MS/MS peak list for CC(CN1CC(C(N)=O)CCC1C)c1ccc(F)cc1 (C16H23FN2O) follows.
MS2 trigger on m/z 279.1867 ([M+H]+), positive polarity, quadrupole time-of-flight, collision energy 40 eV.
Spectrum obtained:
109.045|100 C7H6F+
137.077|10 C9H10F+
98.097|8 C6H12N+
234.166|4 C15H21FN+
262.160|3 C16H21FNO+
126.092|3 C7H12NO+
